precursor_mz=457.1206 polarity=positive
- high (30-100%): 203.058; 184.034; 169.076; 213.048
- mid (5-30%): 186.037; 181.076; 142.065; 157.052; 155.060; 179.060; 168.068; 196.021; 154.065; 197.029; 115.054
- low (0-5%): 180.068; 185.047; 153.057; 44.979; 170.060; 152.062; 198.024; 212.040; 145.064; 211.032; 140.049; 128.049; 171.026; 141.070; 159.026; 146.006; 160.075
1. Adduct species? [M+H]+
2. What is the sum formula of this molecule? C21H21ClN6O2S
3. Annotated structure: CCCCc1nc(Cl)c(C(=O)OC)n1Cc1ccc(-c2ccccc2-c2nn[nH]n2)s1
4. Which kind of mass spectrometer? Orbitrap ID-X
5. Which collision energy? NCE 60%
